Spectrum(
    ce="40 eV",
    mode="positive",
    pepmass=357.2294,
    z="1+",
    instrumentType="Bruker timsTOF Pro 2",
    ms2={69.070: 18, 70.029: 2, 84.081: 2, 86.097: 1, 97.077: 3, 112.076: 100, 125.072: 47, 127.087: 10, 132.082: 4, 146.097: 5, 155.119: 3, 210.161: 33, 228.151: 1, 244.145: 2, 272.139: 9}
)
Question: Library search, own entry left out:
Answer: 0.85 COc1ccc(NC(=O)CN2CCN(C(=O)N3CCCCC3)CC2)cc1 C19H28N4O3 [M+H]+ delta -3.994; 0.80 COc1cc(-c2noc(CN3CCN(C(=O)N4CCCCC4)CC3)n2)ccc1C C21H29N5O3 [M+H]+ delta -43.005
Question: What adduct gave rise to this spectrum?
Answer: [M+H]+
Question: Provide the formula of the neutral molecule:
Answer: C20H28N4O2
Question: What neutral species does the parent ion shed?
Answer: C5H11N (piperidine) to 272.139
Question: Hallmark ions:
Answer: 84.081 = tetrahydropyridinium (piperidine type)
Question: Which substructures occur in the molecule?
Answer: amide; tertiary amine; urea; benzene ring; piperidine; piperazine
Question: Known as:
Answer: 1-(2,3-dihydro-1H-indol-1-yl)-2-[4-(piperidine-1-carbonyl)piperazin-1-yl]ethan-1-one
Question: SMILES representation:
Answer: O=C(N1CCCCC1)N1CCN(CC(=O)N2CCc3ccccc32)CC1
